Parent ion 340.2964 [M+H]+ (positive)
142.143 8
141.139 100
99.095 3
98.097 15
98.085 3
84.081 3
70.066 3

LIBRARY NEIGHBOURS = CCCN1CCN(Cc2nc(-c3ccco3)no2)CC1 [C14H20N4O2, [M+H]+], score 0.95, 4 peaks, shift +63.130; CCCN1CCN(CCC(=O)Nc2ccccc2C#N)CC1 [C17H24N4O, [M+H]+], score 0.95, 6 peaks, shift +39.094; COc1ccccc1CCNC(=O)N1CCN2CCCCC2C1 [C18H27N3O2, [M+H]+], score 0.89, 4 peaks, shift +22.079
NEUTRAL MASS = 339.2886
FORMULA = C19H37N3O2
RDBE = 3
SMILES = CCC1(CC)C(NC(=O)CCN2CCN(C(C)C)CC2)CC1OC
INSTRUMENT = Bruker timsTOF Pro 2
COLLISION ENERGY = 40 eV
CCS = 194.8
